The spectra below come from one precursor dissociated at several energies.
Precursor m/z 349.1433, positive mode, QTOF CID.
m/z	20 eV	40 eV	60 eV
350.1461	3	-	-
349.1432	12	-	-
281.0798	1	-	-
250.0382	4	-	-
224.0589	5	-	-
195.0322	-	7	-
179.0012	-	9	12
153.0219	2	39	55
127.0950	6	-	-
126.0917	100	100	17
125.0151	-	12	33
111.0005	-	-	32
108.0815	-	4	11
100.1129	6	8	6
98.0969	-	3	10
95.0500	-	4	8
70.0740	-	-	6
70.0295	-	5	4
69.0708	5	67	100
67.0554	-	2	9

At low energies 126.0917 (C7H12NO+) dominates the spectrum; 69.0708 (C5H9+) does so at high energies.
ADDUCT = [M+H]+
FRAGMENTS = 179.0012 C8H4ClN2O+, 153.0219 C7H6ClN2+, 126.0917 C7H12NO+, 125.0151 C7H6Cl+, 111.0005 C6H4Cl+, 108.0815 C7H10N+, 69.0708 C5H9+
FORMULA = C17H21ClN4O2
SMILES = CN(C(=O)NCCc1nc(-c2cccc(Cl)c2)no1)C1CCCC1
NAME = 1-{2-[3-(3-chlorophenyl)-1,2,4-oxadiazol-5-yl]ethyl}-3-cyclopentyl-3-methylurea
